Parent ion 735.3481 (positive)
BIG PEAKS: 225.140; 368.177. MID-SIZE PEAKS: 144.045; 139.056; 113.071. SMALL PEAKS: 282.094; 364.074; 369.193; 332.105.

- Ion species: [2M+H]+
- Molecular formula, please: C21H22FN3O2
- What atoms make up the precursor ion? C42H45F2N6O4+
- What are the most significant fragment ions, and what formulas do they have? 368.177 C21H23FN3O2+, 225.140 C12H18FN2O+, 144.045 C9H6NO+, 113.071 C5H9N2O+
- Contained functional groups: amide, methoxy, tertiary amine, benzene ring, indole, piperazine, aryl fluoride
- Any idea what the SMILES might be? c1(CN2CCN(C(=O)c3c[nH]c4ccccc34)CC2)ccc(OC)c(F)c1
- MS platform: Bruker timsTOF Pro 2
- Energy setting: 40 eV
- Collision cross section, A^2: 276.0
